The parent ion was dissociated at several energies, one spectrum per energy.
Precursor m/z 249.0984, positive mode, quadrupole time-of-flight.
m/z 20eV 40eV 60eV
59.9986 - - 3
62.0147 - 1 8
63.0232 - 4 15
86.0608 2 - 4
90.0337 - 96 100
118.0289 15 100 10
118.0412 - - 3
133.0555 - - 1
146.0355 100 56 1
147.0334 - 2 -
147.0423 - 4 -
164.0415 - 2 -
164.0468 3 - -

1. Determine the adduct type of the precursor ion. [M+H]+
2. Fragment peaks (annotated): 146.0355 C7H4N3O+
3. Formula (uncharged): C11H12N4O3
4. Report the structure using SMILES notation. O=C(O)CCCNC(=O)c1ccc2[nH]nnc2c1
